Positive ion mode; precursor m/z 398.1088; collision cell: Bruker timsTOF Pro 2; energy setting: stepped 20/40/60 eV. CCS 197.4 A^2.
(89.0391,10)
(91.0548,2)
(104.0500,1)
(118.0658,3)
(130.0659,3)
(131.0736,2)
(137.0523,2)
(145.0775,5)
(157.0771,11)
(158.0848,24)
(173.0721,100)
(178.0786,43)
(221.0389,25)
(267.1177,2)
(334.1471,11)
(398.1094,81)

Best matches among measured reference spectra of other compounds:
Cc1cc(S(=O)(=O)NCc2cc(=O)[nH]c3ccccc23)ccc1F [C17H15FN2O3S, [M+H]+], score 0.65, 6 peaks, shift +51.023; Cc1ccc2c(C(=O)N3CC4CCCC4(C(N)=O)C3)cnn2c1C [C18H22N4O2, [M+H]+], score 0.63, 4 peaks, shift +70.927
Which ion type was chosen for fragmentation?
[M+H]+
Neutral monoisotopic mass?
397.1009
Neutral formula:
C19H16FN5O2S
Rings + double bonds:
14
Structure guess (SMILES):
Cn1c(-c2ccccc2F)nnc1S(=O)(=O)Cc1ccc(-n2ccnc2)cc1
Q: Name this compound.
3-(2-fluorophenyl)-5-{[4-(1H-imidazol-1-yl)phenyl]methanesulfonyl}-4-methyl-4H-1,2,4-triazole
